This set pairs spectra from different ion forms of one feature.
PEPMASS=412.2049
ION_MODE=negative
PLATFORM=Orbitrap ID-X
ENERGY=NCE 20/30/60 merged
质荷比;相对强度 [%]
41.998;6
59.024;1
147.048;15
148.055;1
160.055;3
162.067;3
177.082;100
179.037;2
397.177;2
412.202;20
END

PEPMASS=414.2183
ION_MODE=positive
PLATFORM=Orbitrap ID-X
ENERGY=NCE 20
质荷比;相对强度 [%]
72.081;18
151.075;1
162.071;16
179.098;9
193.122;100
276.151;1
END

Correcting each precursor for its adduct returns 413.2122 from 412.2049 as [M-H]-, 413.2110 from 414.2183 as [M+H]+.
Predicted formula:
C23H28FN3O3
Identify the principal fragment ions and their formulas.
from the [M+H]+ precursor, 193.122 C12H17O2+; 179.098 C10H12FN2+; 162.071 C10H9FN+; 72.081 C4H10N+
SMILES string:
COc1ccc(C(NC(=O)NCCc2c[nH]c3ccc(F)cc23)C(C)C)cc1OC
